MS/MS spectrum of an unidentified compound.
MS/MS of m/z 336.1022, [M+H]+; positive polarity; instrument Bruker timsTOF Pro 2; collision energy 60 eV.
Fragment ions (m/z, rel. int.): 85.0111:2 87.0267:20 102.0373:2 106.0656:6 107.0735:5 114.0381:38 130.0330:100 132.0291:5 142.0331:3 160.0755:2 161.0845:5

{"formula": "C15H17N3O4S", "smiles": "Cc1sc(=O)n(CCC(=O)N(C)c2cccc([N+](=O)[O-])c2)c1C"}
